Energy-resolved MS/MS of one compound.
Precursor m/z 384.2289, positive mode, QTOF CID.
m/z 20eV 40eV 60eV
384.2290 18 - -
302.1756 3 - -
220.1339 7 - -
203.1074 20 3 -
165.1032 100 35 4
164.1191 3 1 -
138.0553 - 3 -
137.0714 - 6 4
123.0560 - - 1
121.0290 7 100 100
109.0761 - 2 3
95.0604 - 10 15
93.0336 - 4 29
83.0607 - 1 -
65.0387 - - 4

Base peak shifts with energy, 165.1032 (C9H13N2O+) first, then 121.0290 (C7H5O2+) at the top of the ramp.
Question: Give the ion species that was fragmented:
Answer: [M+H]+
Question: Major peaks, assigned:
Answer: 203.1074 C13H15O2+, 165.1032 C9H13N2O+, 121.0290 C7H5O2+, 95.0604 C5H7N2+, 93.0336 C6H5O+
Question: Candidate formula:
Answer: C22H29N3O3
Question: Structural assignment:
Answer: Cn1cc(C2OCCCC2NC(=O)c2ccc(OC3CCCCC3)cc2)cn1
